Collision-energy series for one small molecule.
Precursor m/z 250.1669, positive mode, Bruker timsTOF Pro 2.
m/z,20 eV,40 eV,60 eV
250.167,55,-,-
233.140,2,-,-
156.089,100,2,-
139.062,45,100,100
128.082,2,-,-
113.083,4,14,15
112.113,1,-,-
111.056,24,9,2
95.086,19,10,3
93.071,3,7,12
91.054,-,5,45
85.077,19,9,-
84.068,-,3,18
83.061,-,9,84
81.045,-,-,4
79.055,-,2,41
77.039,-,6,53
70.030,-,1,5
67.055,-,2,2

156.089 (C5H10N5O+) dominates at low energy and 139.062 (C5H7N4O+) at high energy.
Adduct: [M+H]+
Fragments: 156.089 C5H10N5O+; 139.062 C5H7N4O+; 113.083 C4H9N4+; 111.056 C5H7N2O+; 95.086 C7H11+; 93.071 C7H9+; 91.054 C7H7+; 85.077 C4H9N2+
Formula: C12H19N5O
Smiles: Cc1c(NC(=O)NC2CC3(CCC3)C2)nnn1C
Name: 1-(1,5-dimethyl-1H-1,2,3-triazol-4-yl)-3-{spiro[3.3]heptan-2-yl}urea
